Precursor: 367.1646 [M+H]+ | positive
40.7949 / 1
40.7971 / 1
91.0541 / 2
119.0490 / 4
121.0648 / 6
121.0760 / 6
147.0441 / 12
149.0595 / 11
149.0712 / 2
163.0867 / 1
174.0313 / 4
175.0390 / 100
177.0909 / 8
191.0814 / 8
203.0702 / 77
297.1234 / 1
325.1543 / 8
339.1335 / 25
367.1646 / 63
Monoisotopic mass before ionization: 366.1580. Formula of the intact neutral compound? C21H22N2O4. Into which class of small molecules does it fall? Benzenoids > Benzene and substituted derivatives > Anilides. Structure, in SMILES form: CCOc1ccc2oc(C)c(C(=O)Nc3ccc(N(C)C(C)=O)cc3)c2c1. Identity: 5-ETHOXY-2-METHYL-N-[4-(N-METHYLACETAMIDO)PHENYL]-1-BENZOFURAN-3-CARBOXAMIDE. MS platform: Orbitrap ID-X. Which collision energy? NCE 20/30/60 merged.
